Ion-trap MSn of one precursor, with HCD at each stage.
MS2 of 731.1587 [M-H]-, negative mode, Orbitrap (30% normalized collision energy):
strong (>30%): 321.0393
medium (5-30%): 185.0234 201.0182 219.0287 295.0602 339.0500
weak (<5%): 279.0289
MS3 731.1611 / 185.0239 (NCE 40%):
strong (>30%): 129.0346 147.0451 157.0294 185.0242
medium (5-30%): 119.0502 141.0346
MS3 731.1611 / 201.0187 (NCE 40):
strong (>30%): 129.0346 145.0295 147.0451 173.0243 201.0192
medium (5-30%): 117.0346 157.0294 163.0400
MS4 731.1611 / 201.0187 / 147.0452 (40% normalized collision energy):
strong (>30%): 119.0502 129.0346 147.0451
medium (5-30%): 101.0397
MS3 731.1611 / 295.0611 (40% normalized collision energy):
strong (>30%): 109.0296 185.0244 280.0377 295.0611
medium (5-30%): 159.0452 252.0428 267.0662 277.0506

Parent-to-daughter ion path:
C37H31O16-, minus C26H26O13 gives C11H5O3-
C37H31O16-, minus C26H26O12 gives C11H5O4-
C37H31O16-, minus C20H20O11 gives C17H11O5-
- What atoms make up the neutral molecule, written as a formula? C37H32O16
- Write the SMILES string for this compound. COC(=O)C(Cc1ccc(O)c(O)c1)OC(=O)C=Cc1ccc(O)c2c1C(C(=O)OC(Cc1ccc(O)c(O)c1)C(=O)O)C(c1ccc(O)c(O)c1)O2
- What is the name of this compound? 9'-Methyl lithospermate B
